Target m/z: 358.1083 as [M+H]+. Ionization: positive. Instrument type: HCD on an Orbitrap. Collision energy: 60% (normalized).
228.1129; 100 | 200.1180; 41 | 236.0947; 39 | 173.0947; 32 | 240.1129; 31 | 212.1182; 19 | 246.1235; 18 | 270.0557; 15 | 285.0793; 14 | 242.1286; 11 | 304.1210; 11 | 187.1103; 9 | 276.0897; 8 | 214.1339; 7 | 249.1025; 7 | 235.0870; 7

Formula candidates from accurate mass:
C17H18F3NO2S (0.0 ppm), C16H21Cl2N3O2 (-0.2 ppm), C15H21ClN3O3P (+0.3 ppm), C9H14F3N7O5 (+0.5 ppm); 49 CHNOPSFCl formulas within 5 ppm
What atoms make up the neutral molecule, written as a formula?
C16H21Cl2N3O2
Formula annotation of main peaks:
270.0557 C12H14Cl2N3+, 246.1235 C13H16N3O2+, 240.1129 C14H14N3O+, 236.0947 C12H15ClN3+, 228.1129 C13H14N3O+, 212.1182 C13H14N3+, 200.1180 C12H14N3+, 173.0947 C10H11N3+
Classification:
Organoheterocyclic compounds / Benzimidazoles
Translate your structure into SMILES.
c1(N(CCCl)CCCl)ccc2c(c1)nc(CCCC(=O)O)n2C
Identify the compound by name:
Bendamustine
